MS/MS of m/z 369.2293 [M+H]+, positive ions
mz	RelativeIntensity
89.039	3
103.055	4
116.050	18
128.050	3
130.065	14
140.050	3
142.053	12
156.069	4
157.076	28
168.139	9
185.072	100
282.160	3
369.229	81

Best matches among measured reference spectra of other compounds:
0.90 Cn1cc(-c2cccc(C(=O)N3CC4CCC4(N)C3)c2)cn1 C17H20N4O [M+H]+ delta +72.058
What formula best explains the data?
C21H28N4O2
Resolved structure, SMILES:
Cn1cc(-c2cccc(C(=O)NC3CC(N4CCOCC4)C3(C)C)c2)cn1
Which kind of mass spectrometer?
Bruker timsTOF Pro 2
Which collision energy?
20/40/60 eV combined
CCS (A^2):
198.4
